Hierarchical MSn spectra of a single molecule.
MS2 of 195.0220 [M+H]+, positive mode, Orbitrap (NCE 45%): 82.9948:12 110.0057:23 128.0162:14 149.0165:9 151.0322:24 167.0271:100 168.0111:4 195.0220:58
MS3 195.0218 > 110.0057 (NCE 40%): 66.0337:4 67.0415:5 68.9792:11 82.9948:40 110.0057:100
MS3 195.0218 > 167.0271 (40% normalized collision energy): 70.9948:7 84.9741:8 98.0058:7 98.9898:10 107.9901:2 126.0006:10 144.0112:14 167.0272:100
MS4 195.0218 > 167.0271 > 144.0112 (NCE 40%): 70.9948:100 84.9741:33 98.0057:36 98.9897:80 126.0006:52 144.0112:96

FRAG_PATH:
C8H7N2O2S+ -(CO)-> C7H7N2OS+
Q: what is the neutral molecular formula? C8H6N2O2S. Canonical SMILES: Cc1nsc2ncc(C(=O)O)cc12. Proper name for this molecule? 3-methyl-[1,2]thiazolo[5,4-b]pyridine-5-carboxylic acid.
